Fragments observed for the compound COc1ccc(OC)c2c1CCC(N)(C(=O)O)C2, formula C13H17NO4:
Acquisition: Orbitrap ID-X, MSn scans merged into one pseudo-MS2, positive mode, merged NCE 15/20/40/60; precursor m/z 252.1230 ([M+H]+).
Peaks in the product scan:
189.0909 100 C12H13O2+
206.1175 44 C12H16NO2+
174.0676 36 C11H10O2+
235.0965 35 C13H15O4+
252.1231 23 C13H18NO4+
131.0490 22 C9H7O+
115.0541 21 C9H7+
158.0725 18 C11H10O+
159.0440 17 C10H7O2+
103.0541 14 C8H7+
175.0991 10 C11H13NO+
160.0755 9 C10H10NO+
128.0619 9 C10H8+
143.0490 7 C10H7O+
144.0569 7 C10H8O+
191.1066 7 C12H15O2+
